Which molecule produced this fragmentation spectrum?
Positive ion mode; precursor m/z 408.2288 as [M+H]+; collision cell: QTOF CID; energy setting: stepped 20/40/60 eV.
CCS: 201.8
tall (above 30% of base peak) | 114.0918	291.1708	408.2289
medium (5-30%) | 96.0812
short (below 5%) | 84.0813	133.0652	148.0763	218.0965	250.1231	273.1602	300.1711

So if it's [M+H]+, the molecule itself is 408.2288 - 1.0073 = 407.2215 Da.
Entry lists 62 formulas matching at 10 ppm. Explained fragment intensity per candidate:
C17H29N9OS -0.1 ppm, 98%
C15H31FN7O3P +1.3 ppm, 100%
C24H29N3O3 +1.6 ppm, 100%
C22H26FN7 -4.5 ppm, 98%
Candidate C24H29N3O3 preferred (+1.6 ppm, RDBE 12); candidates such as C15H31FN7O3P achieve the same coverage only with more heteroatom kinds.
My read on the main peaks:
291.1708 C16H23N2O3+, loss of C8H7N
273.1602 C16H21N2O2+, loss of C8H9NO
114.0918 C6H12NO+, loss of C18H18N2O2
96.0812 C6H10N+, loss of C18H20N2O3
84.0813 C5H10N+, loss of C19H20N2O3; tetrahydropyridinium (piperidine type)
Possible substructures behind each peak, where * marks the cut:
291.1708 *C(CNC(=O)CN1CCCC(O)C1)c1ccc(OC)cc1
273.1602 *C1CCCN(CC(=O)NCC(*)c2ccc(OC)cc2)C1
114.0918 *CN1CCCC(O)C1
96.0812 *CN1CCCC(*)C1
Taken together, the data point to COc1ccc(C(CNC(=O)CN2CCCC(O)C2)c2c[nH]c3ccccc23)cc1 (C24H29N3O3).
